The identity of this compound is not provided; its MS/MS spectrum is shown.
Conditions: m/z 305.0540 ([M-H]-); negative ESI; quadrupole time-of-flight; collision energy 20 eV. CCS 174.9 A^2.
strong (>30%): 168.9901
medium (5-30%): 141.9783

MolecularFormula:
C13H14N4OS2
Structure, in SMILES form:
Cc1cc2sc(NC(=O)N(CCC#N)C3CC3)nc2s1
